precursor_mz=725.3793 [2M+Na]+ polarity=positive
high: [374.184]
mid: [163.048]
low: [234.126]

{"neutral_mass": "351.1947", "formula": "C21H25N3O2", "fragments": "374.184 C21H25N3NaO2+; 163.048 C6H8N2NaO2+", "smiles": "CN1CCC(NC(=O)N2CCCC2Cc2ccc3ccccc3c2)C1=O", "instrument": "Bruker timsTOF Pro 2", "collision_energy": "stepped 20/40/60 eV", "ccs": "264.4"}
